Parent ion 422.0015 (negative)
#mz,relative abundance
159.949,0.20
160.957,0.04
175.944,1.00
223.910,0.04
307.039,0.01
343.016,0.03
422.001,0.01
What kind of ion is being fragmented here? [M-H]-. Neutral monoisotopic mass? 423.0099. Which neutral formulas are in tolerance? C19H15Cl2NO4S (-2.6 ppm), C23H6ClF4NO (+3.2 ppm), C12H6ClF4N7O4 (-4.3 ppm); 140 CHNOPSFCl formulas within 5 ppm. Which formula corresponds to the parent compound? C19H15Cl2NO4S. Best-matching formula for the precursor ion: C19H14Cl2NO4S-. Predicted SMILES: COc1ccc(-c2ccccc2)cc1NS(=O)(=O)c1cc(Cl)cc(Cl)c1O. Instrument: Orbitrap ID-X. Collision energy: 45% (normalized).
